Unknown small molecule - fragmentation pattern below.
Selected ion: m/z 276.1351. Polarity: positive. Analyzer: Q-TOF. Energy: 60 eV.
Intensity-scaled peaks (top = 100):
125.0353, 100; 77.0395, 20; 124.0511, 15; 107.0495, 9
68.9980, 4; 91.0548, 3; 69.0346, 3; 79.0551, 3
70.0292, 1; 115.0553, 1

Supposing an [M+H]+ ion, M works out to 276.1351 - 1.0073 = 275.1278 Da.
The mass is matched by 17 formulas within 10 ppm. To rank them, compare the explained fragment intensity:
C11H18FN3O4 -1.1 ppm, 100%
C14H17N3O3 +3.0 ppm, 100%
C8H18N7O2P +6.8 ppm, 100%
C12H22NO4P -3.0 ppm, 99%
C11H21N3O3S -9.2 ppm, 99%
Coverage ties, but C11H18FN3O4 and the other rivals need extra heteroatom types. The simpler C14H17N3O3 is right (+3.0 ppm; RDBE 8).
Proposed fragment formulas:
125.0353 C5H5N2O2+, loss of C9H13NO
124.0511 C5H6N3O+, loss of C9H12O2
107.0495 C7H7O+, loss of C7H11N3O2
91.0548 C7H7+, loss of C7H11N3O3
77.0395 C6H5+, loss of C8H13N3O3; phenyl
These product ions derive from Cc1n[nH]c(C(=O)NC(C)COc2ccccc2)c1O, molecular formula C14H17N3O3.
